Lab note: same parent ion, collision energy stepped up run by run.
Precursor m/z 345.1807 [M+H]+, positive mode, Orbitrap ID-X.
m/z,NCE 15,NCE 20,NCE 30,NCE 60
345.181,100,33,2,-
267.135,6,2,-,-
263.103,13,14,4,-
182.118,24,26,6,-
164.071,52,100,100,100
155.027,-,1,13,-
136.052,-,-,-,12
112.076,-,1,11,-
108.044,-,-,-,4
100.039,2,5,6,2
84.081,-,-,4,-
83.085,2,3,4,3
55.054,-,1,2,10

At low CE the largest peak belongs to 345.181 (C19H25N2O4+); by high CE, 164.071 (C9H10NO2+) is largest.
Question: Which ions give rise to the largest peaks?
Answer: 263.103 C13H15N2O4+; 182.118 C10H16NO2+; 164.071 C9H10NO2+; 136.052 C8H8O2+; 112.076 C6H10NO+
Question: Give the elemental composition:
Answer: C19H24N2O4
Question: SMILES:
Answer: CC(NC(=O)C1CC(=O)N(c2ccc3c(c2)OCCO3)C1)C1CCC1
